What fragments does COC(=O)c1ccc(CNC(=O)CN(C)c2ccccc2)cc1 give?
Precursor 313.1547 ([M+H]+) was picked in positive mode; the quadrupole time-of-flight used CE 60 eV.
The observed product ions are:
MAJOR (>30%): 77.039 [C6H5+]	120.081 [C8H10N+]
MODERATE (5-30%): 91.055 [C7H7+]	103.055 [C8H7+]	104.050 [C7H6N+]	105.058 [C7H7N+]	118.066 [C8H8N+]
Ion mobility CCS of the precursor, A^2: 183.2
